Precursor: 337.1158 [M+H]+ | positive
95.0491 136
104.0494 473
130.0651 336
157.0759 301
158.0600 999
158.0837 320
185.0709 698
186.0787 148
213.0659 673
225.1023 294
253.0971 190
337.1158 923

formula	C17H15F3N2O2
fragments	213.0659 C12H9N2O2+, 185.0709 C11H9N2O+, 158.0600 C10H8NO+
smiles	COc1ccc(-c2cccnc2)cc1NC(=O)C1(C(F)(F)F)CC1
instrument	Orbitrap ID-X, MSn scans merged into one pseudo-MS2
collision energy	merged NCE 20/40/45/60
